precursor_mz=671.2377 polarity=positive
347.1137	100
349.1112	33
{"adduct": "[2M+Na]+", "formula": "C16H21ClN2O3", "rdbe": "7", "instrument": "Bruker timsTOF Pro 2", "collision_energy": "stepped 20/40/60 eV", "ccs": "244.7"}
